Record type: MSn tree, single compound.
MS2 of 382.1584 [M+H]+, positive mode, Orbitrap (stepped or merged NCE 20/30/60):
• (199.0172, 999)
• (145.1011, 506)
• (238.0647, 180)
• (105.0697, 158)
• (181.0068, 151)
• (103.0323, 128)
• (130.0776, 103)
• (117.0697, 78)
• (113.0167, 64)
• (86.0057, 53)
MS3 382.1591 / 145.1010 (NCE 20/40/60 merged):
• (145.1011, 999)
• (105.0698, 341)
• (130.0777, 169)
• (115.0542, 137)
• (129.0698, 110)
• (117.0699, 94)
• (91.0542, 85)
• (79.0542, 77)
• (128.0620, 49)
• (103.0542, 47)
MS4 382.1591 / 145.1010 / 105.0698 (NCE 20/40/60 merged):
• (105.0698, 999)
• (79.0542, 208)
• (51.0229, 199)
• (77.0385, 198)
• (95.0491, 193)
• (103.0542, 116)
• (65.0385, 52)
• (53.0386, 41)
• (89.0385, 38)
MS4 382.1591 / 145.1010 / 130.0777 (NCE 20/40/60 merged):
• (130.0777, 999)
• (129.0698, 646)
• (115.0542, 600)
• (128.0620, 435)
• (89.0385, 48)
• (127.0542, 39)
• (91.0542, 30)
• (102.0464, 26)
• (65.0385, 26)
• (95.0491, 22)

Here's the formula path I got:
C21H24N3O2S+, minus C10H11N3O2S gives C11H13+, minus C3H4 gives C8H9+
C21H24N3O2S+, minus C10H11N3O2S gives C11H13+, minus CH3 gives C10H10+
FORMULA	C21H23N3O2S
SMILES	Cc1ccccc1C1CC(N(C(=O)c2cnc3n(c2=O)CCS3)C2CC2)C1
NAME	N-cyclopropyl-N-[3-(2-methylphenyl)cyclobutyl]-5-oxo-2H,3H,5H-[1,3]thiazolo[3,2-a]pyrimidine-6-carboxamide
